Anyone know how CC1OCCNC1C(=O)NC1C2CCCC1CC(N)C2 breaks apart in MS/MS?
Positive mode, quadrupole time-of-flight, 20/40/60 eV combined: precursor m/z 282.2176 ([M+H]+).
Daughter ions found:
mz=77.0384, rel=0.042, ann=C6H5+ / mz=79.0546, rel=0.084, ann=C6H7+ / mz=82.0651, rel=0.094, ann=C5H8N+ / mz=93.0700, rel=0.113, ann=C7H9+ / mz=100.0762, rel=0.819, ann=C5H10NO+ / mz=121.1020, rel=0.203, ann=C9H13+ /
mz=138.1282, rel=0.245, ann=C9H16N+ / mz=155.1548, rel=0.190, ann=C9H19N2+ / mz=265.1916, rel=0.487, ann=C15H25N2O2+ / mz=282.2184, rel=1.000, ann=C15H28N3O2+
CCS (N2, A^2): 175.3
